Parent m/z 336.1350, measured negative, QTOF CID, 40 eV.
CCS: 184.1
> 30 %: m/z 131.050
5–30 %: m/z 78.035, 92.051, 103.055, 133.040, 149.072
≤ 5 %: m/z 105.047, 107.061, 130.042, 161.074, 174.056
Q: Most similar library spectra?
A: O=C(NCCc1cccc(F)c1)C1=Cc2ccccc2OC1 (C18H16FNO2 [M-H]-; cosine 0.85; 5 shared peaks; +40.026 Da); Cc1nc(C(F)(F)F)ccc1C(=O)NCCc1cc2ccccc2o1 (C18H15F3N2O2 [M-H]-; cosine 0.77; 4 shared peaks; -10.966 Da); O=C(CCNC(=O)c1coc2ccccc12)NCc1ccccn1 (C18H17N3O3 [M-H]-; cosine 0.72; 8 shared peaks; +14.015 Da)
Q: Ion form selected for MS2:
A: [M-H]-
Q: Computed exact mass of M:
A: 337.1426
Q: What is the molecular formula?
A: C19H19N3O3
Q: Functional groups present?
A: amide, benzene ring, pyridine
Q: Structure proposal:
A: O=C(CCNC(=O)C1=Cc2ccccc2OC1)NCc1ccncc1
